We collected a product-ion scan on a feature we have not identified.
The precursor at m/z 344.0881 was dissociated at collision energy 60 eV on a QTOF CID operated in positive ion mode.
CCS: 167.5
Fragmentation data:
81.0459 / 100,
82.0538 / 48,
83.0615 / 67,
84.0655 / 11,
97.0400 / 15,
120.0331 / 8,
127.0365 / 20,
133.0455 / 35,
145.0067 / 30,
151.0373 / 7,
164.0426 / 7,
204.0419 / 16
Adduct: [M+H]+
Molecular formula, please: C14H15F2N3O3S
Can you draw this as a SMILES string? Cn1nccc1S(=O)(=O)N1CC(O)CC1c1ccc(F)c(F)c1
